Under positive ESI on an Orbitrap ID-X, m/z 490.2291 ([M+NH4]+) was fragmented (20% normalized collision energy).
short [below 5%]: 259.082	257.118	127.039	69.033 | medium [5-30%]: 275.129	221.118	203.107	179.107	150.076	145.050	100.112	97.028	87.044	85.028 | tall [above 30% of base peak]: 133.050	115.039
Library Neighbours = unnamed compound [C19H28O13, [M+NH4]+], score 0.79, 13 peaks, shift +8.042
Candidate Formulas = C17H35ClFN6O2PS (+0.1 ppm), C23H37Cl2F3S (+1.6 ppm), C22H32O11 (+1.7 ppm), C14H33ClF3N6O4P (+2.4 ppm), C23H31ClF2N2O4 (+2.6 ppm); 125 CHNOPSFCl formulas within 5 ppm
Formula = C22H32O11
Fragments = 275.129 C16H19O4+, 221.118 C13H17O3+, 179.107 C11H15O2+, 145.050 C6H9O4+, 133.050 C5H9O4+, 115.039 C5H7O3+, 97.028 C5H5O2+, 87.044 C4H7O2+
Class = Carbohydrates and carbohydrate conjugates
Groups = phenol; alcohol; glycoside; benzene ring; prenyl
Smiles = CC(C)=CCc1cc(OC2OC(COC3OCC(O)(CO)C3O)C(O)C(O)C2O)ccc1O
